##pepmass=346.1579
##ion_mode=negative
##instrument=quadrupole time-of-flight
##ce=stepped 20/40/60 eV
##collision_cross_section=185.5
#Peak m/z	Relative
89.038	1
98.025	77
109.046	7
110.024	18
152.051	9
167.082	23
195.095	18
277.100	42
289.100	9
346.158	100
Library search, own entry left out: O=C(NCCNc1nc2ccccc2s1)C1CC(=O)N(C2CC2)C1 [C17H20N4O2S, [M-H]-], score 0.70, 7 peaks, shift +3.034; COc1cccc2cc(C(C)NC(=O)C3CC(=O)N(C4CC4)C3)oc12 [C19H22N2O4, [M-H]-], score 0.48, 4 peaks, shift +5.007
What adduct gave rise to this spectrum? [M-H]-
Formula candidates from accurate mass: C18H22FN3O3 (+1.9 ppm), C21H21N3O2 (+5.2 ppm), C10H27ClFN7OS (-5.4 ppm); 52 CHNOPSFCl formulas within 10 ppm
Identify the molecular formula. C18H22FN3O3
Composition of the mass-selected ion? C18H21FN3O3-
SMILES: Cc1ccc(C(=O)NCCNC(=O)C2CC(=O)N(C3CC3)C2)cc1F
